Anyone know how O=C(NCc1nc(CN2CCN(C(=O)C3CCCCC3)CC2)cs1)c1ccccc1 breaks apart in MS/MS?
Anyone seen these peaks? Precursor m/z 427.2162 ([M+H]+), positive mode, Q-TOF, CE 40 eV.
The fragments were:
83.086 28 C6H11+
98.006 8 C4H4NS+
105.034 77 C7H5O+
134.061 23 C8H8NO+
154.124 6 C9H16NO+
231.059 100 C12H11N2OS+
233.055 6
317.144 67 C16H21N4OS+
Ion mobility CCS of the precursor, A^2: 206.6
